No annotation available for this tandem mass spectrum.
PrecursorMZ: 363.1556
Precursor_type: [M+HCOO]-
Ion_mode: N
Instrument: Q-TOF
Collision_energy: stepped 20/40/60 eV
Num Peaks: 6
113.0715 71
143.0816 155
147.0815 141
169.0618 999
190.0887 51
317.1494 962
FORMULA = C17H22N2O4
SMILES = C1(C(N)=O)C(C)OCCN1C(=O)C1CCc2ccc(OC)cc21
NAME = (2R,3S)-4-(6-methoxy-2,3-dihydro-1H-indene-1-carbonyl)-2-methylmorpholine-3-carboxamide
